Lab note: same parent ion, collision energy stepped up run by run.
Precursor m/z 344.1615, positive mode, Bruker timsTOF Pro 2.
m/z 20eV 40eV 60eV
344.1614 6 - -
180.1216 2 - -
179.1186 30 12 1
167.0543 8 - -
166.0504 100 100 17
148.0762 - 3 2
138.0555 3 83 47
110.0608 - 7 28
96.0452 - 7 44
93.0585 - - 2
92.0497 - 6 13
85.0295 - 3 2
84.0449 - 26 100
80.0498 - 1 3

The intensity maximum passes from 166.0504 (C8H8NO3+) at low energy to 84.0449 (C4H6NO+) at high energy.
adduct: [M+H]+
fragments: 179.1186 C10H15N2O+; 166.0504 C8H8NO3+; 138.0555 C7H8NO2+; 110.0608 C6H8NO+; 96.0452 C5H6NO+; 92.0497 C6H6N+; 84.0449 C4H6NO+
formula: C18H21N3O4
smiles: Cc1cc(O)cc(=O)n1CC(=O)N(C)C1CCOC1c1cccnc1
